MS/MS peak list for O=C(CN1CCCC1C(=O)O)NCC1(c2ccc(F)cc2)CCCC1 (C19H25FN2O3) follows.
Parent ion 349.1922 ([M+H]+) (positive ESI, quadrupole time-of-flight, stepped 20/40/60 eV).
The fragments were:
mass_to_charge = [70.0654, 82.0654, 84.0810, 100.0759, 109.0450, 128.0710, 303.1873, 349.1929]
intensity = [263, 448, 53, 740, 162, 1000, 980, 911]
